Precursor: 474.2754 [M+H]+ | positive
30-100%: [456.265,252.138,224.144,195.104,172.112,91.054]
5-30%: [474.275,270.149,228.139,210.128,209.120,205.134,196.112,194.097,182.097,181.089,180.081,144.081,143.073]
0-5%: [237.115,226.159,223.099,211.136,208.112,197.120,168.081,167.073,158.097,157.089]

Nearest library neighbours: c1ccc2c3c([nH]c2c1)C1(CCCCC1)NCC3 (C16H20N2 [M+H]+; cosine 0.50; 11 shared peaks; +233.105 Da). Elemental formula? C29H35N3O3. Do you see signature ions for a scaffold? 91.054 = benzyl/tropylium. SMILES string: CCc1cccc2c3c([nH]c12)C(CC)(CC(=O)NCC1CC(=O)N(Cc2ccccc2)C1)OCC3. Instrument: Orbitrap ID-X. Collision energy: merged NCE 15/20/60.
